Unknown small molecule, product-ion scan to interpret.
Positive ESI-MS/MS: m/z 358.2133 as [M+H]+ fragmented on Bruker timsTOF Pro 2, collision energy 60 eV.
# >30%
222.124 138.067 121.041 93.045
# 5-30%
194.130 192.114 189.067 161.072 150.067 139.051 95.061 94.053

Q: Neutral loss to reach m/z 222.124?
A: C9H12O
Q: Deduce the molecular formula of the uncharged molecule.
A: C20H27N3O3
Q: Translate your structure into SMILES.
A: O=C(Nc1cc(C(=O)N(CC2CCCO2)C2CCCC2)ccn1)C1CC1
